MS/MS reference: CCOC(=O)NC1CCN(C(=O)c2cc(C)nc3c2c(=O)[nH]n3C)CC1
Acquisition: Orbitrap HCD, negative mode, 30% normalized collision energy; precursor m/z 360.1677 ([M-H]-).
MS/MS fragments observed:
#m/z,intensità,assegnazione
41.9980,37,CNO-
271.1201,100,C14H15N4O2-
314.1288,9,
